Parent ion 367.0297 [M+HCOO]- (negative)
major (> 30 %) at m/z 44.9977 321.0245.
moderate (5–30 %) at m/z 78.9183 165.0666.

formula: C14H15BrN2O2
smiles: Cn1cccc1C(O)CNC(=O)c1ccccc1Br
instrument: Orbitrap ID-X
collision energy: 15% (normalized)
